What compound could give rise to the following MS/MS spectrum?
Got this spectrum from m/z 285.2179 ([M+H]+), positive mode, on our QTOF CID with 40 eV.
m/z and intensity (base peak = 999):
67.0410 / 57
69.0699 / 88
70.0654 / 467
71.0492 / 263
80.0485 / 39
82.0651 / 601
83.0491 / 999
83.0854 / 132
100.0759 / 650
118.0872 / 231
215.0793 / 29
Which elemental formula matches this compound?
C15H28N2O3
Substructures:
alcohol; urea
Give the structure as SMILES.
CC1(CNC(=O)NCC2(O)CCOC2)CCCCCC1
